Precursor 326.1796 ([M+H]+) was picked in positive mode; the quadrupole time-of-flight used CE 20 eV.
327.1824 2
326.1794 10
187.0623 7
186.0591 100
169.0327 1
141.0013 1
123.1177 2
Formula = C17H27NO3S
Fragments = 186.0591 C8H12NO2S+
Smiles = C(CS(=O)(=O)c1ccccc1)NC(C)(CO)C1CCCCC1
